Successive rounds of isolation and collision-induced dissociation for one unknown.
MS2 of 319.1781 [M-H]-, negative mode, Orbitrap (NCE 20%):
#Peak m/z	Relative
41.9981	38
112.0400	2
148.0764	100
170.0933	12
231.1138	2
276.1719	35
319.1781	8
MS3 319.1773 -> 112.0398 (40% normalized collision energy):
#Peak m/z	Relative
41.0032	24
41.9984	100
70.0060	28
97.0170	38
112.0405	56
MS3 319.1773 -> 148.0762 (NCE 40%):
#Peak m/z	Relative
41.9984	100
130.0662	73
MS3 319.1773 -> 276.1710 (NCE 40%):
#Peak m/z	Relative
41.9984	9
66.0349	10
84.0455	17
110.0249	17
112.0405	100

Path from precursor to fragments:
C16H23N4O3- -(C11H17N3O)-> C5H6NO2-
C16H23N4O3- -(C7H13N3O2)-> C9H10NO-
C16H23N4O3- -(CHNO)-> C15H22N3O2-
1. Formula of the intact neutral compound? C16H24N4O3
2. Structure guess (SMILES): O=C(C(C)NC(=O)CNC(C)(C(N)=O)c1ccccc1)N(C)C
